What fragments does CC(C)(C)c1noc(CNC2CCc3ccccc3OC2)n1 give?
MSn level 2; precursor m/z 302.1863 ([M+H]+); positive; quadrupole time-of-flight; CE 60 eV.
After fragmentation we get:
>30%:
91.055
5-30%:
107.050 / 117.071 / 115.055 / 132.058 / 127.055 / 119.086 / 147.081
Collision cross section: 178.7
